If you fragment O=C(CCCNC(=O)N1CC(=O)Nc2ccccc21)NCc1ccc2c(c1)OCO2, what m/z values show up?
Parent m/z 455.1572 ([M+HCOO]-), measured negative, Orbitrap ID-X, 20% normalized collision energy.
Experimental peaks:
BIG PEAKS, 30-100%: 84.0446	147.0552	261.0864. MID-SIZE PEAKS, 5-30%: 41.9979 [CNO-].
